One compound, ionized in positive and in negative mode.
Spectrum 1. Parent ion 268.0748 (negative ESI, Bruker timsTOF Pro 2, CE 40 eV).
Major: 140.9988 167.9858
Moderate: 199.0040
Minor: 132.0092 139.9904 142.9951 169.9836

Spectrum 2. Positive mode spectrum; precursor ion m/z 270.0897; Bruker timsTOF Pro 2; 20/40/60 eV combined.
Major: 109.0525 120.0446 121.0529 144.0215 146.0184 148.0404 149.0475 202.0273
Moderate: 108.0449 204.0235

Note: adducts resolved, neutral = 269.0821 from 268.0748 as [M-H]-; 269.0824 from 270.0897 as [M+H]+.
{"formula": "C13H16ClNO3", "fragments": "from the [M-H]- precursor, 199.0040 C8H6ClNO3-; 167.9858 C7H3ClNO2-; 132.0092 C7H2NO2-", "smiles": "O=C(CO)Nc1ccc(OC2CCCC2)c(Cl)c1"}
